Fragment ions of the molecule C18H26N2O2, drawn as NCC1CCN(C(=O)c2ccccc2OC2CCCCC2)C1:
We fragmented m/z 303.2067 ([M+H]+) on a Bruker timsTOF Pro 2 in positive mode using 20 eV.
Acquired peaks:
303.2076 : 9, 221.1293 : 100, 203.1078 : 5, 185.0963 : 2, 121.0293 : 7, 101.1084 : 17
Collision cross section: 175.8
